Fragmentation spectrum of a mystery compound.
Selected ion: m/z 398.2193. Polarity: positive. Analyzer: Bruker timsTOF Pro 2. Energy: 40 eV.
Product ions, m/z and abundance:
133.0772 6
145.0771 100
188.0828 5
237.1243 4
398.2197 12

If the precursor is [M+H]+, then M = 398.2193 - 1.0073 = 397.2120 Da.
Taking C21H27N5O3 from the 55 candidates at 10 ppm (+1.6 ppm error, RDBE 11).
Candidate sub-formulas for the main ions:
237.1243 C12H17N2O3+, loss of C9H11N3
188.0828 C10H10N3O+, loss of C11H18N2O2
145.0771 C9H9N2+, loss of C12H19N3O3
133.0772 C8H9N2+, loss of C13H19N3O3
Confirmed: COCCn1nc2c(c1C(=O)NCc1c(C)nc3ccccn13)CC(C)OC2C (C21H27N5O3).
Alternative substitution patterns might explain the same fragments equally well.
